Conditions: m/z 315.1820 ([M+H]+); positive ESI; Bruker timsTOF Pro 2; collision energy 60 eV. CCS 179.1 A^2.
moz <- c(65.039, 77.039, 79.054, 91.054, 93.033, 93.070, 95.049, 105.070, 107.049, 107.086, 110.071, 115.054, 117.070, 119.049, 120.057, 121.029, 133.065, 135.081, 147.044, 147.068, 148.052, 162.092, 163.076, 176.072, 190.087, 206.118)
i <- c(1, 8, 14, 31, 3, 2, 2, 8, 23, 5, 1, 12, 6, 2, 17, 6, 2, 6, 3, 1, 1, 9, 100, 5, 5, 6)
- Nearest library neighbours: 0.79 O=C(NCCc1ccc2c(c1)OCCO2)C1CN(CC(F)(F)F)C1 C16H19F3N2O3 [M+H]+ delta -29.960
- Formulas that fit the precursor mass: C10H22N10S (-0.8 ppm), C17H22N4O2 (+1.4 ppm), C9H26N6O4S (+3.5 ppm); 28 CHNOPSFCl formulas within 10 ppm
- Anyone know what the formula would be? C17H22N4O2
- Assigned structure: c1(C(=O)NCCn2cnnc2C2CC2)cc(C(C)C)ccc1O
